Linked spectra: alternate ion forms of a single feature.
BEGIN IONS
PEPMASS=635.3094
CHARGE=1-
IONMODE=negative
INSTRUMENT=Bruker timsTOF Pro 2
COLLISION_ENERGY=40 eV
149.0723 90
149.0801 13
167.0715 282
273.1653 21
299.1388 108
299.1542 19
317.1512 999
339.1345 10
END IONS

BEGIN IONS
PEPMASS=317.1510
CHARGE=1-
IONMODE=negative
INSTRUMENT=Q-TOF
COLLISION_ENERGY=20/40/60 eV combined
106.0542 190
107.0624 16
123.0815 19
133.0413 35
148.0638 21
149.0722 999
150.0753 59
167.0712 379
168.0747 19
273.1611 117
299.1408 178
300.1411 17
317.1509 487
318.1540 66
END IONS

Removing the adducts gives 318.1583 from 635.3094 as [2M-H]-, 318.1583 from 317.1510 as [M-H]-.
Formula: C17H22N2O4
What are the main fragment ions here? from the [2M-H]- precursor, 317.1512 C17H21N2O4-, 299.1388 C17H19N2O3-, 167.0715 C9H11O3-, 149.0723 C8H9N2O-
SMILES: CC(=O)Nc1ccc(NC(=O)CC2(C(=O)O)CCCCC2)cc1
State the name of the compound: 1-{[(4-acetamidophenyl)carbamoyl]methyl}cyclohexane-1-carboxylic acid
